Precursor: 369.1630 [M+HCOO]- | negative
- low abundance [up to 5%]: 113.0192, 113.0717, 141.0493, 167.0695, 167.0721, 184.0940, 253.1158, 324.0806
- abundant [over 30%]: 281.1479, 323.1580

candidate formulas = C17H22F2N2O2 (-0.4 ppm), C12H23ClF2N6 (+2.2 ppm), C19H26ClFO (-2.5 ppm), C12H22F6N2O (+3.6 ppm), C9H21FN8O4 (-6.7 ppm); 32 CHNOPSFCl formulas within 10 ppm
formula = C17H22F2N2O2
fragments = 323.1580 C17H21F2N2O2-, 281.1479 C15H19F2N2O-, 167.0695 C10H9F2-, 113.0717 C5H9N2O-
rdbe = 7
smiles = CC(=O)N1CCCC1C(=O)NC(C)CCc1ccc(F)c(F)c1
instrument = Bruker timsTOF Pro 2
collision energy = stepped 20/40/60 eV
ccs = 187.6
